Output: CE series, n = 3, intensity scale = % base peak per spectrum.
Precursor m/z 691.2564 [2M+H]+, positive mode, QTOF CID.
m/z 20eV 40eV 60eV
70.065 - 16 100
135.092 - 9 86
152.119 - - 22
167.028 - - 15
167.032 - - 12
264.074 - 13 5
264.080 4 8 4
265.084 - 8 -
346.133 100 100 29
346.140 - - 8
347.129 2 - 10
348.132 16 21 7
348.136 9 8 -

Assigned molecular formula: C18H20ClN3O2. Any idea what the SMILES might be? Cn1cc(C2CCCN2C(=O)C2COc3ccc(Cl)cc3C2)cn1.
